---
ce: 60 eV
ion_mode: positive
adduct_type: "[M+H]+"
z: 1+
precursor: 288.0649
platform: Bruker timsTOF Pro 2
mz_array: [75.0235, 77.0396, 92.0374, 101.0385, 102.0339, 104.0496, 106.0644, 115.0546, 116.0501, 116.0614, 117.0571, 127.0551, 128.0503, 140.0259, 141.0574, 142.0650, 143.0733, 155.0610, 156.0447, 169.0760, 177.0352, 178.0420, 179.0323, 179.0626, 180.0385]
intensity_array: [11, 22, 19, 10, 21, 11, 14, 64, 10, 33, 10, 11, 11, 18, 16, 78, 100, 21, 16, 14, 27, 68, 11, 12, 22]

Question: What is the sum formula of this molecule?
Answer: C13H10ClN5O
Question: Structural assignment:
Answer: c1c(Cl)ccc(NC(=O)c2ccc3nnnn3c2)c1C
